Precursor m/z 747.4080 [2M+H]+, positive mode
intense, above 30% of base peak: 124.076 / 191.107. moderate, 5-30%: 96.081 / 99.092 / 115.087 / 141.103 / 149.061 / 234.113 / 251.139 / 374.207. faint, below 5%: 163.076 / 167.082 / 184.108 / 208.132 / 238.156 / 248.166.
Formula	C20H27N3O4
Smiles	CC(C)(CNC(=O)NC1CC(=O)N(C2CC2)C1)c1ccc2c(c1)OCCO2
Instrument	Bruker timsTOF Pro 2
Collision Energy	60 eV
Ccs	266.9
